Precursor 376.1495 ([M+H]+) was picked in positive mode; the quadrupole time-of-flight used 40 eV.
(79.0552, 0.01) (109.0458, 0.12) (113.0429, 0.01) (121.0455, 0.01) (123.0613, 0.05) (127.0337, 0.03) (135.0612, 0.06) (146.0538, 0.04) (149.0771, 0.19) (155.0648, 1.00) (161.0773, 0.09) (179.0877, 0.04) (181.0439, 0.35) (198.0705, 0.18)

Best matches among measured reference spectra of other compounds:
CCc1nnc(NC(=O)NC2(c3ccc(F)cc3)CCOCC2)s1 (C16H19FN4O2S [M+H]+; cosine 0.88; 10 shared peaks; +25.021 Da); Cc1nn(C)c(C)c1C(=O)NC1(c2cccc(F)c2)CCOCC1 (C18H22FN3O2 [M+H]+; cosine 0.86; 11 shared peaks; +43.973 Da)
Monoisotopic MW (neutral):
375.1417
Which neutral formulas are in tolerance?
C19H22FN3O2S (+1.5 ppm), C16H26ClF4NS (+3.1 ppm), C11H26N3O9P (+4.2 ppm); 97 CHNOPSFCl formulas within 10 ppm
MolecularFormula:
C19H22FN3O2S
rdbe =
10
Structure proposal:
O=C(Nc1nc2c(s1)CCCC2)NC1(c2cccc(F)c2)CCOCC1
